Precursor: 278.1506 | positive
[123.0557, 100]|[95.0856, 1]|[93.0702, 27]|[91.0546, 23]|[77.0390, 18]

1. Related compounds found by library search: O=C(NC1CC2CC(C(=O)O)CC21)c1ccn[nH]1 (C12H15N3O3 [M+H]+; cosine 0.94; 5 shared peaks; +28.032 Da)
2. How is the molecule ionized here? [M+H]+
3. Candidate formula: C14H19N3O3
4. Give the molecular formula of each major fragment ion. 123.0557 C6H7N2O+; 93.0702 C7H9+; 91.0546 C7H7+; 77.0390 C6H5+
5. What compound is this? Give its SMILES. Cc1n[nH]c(C(=O)NC2CC3CC(C(=O)O)CC32)c1C
6. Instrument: Bruker timsTOF Pro 2
7. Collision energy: 40 eV
8. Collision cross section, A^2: 166.0
